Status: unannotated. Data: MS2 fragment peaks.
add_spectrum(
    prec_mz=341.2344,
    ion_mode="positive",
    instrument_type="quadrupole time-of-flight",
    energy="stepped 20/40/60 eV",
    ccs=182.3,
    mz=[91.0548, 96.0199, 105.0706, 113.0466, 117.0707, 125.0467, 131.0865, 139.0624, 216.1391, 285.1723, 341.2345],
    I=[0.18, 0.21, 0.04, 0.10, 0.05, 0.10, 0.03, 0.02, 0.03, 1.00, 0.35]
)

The [M+H]+ assignment implies a neutral mass of 341.2344 - 1.0073 = 340.2271 Da.
10 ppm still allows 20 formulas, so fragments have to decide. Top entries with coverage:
C20H28N4O +2.4 ppm, 98%
C10H26F2N10O +3.6 ppm, 59%
C20H36S2 +3.8 ppm, 69%
C19H32O5 +6.3 ppm, 69%
The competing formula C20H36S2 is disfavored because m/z 96.0199, explained by C20H28N4O as C3H2N3O+, is not a subformula ion of it.
Chosen: C20H28N4O. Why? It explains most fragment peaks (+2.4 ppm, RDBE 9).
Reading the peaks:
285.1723 C16H21N4O+, loss of butene (C4H8)
216.1391 C14H18NO+, loss of C6H11N3
131.0865 C10H11+, loss of C10H18N4O
125.0467 C4H5N4O+, loss of C16H24
117.0707 C9H9+, loss of C11H20N4O
105.0706 C8H9+, loss of C12H20N4O
96.0199 C3H2N3O+, loss of C17H27N
91.0548 C7H7+, loss of C13H22N4O; benzyl/tropylium
Hit: 1-(1-tert-butyl-1H-1,2,4-triazole-3-carbonyl)-4,4-dimethyl-3-phenylpiperidine, C20H28N4O, CC1(C)CCN(C(=O)c2ncn(C(C)(C)C)n2)CC1c1ccccc1
